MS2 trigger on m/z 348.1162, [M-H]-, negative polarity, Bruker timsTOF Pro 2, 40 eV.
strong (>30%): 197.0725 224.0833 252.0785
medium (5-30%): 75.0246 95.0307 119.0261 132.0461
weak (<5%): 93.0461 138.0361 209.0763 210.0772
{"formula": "C20H16FN3O2", "fragments": "252.0785 C14H10N3O2-, 224.0833 C13H10N3O-, 197.0725 C12H9N2O-", "smiles": "O=C(Nc1ccncc1)c1cccc(CNC(=O)c2ccccc2F)c1"}
